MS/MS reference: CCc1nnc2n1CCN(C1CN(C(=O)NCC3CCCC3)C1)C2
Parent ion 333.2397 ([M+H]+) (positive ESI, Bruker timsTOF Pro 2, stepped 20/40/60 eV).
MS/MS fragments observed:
(81.045) 3
(110.072) 7
(124.087) 6
(135.092) 2
(136.088) 10
(151.098) 13
(153.114) 11
(165.114) 4
(179.130) 27
(191.129) 3
(208.156) 13
(234.135) 4
(333.240) 100
CCS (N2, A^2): 185.0
